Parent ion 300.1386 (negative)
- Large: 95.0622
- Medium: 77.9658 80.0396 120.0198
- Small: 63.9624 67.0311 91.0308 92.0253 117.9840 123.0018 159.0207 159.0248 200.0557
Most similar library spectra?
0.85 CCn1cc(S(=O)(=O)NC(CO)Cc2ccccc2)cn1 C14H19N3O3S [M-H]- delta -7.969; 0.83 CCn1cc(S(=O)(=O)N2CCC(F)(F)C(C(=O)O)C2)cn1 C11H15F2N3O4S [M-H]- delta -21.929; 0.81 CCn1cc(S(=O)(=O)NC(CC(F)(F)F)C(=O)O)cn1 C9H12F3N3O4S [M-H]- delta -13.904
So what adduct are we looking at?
[M-H]-
Which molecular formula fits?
C13H23N3O3S
Exercise: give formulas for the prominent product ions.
95.0622 C5H7N2-, 80.0396 C4H4N2-, 77.9658 NO2S-, 63.9624 O2S-
Report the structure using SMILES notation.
CCn1cc(S(=O)(=O)NC2CC(C)(OC)C2(C)C)cn1
Structure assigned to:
1-ethyl-N-(3-methoxy-2,2,3-trimethylcyclobutyl)-1H-pyrazole-4-sulfonamide
Instrument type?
Bruker timsTOF Pro 2
Which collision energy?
60 eV
Collision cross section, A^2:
174.8
